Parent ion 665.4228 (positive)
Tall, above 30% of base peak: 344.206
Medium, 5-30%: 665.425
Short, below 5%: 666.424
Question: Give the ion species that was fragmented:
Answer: [2M+Na]+
Question: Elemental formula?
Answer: C16H27N5O2
Question: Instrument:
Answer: Bruker timsTOF Pro 2
Question: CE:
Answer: 20 eV
Question: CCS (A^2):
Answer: 268.1
